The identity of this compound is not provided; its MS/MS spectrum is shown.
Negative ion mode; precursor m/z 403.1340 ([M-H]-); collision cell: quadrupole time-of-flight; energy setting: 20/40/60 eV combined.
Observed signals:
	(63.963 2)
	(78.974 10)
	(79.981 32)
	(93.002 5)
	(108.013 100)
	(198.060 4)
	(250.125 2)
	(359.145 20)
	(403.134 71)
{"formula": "C20H24N2O5S", "rdbe": "10", "smiles": "Cc1ccc(CN(CC(=O)O)C(=O)c2ccc(CNS(=O)(=O)CC)cc2)cc1"}
